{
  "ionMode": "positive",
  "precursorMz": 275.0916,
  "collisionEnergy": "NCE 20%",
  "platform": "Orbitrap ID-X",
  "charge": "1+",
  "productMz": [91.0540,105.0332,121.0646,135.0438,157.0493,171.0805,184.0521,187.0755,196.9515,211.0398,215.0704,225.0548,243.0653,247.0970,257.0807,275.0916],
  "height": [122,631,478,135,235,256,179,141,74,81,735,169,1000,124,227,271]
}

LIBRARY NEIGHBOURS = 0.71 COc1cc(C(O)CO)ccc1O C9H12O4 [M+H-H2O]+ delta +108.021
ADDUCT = [M+H]+
NEUTRAL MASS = 274.0841
FORMULA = C15H14O5
GROUPS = lactone, methoxy, benzene ring, epoxide
SMILES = COC1=CC(=O)OC1=C(OC)C1OC1c1ccccc1
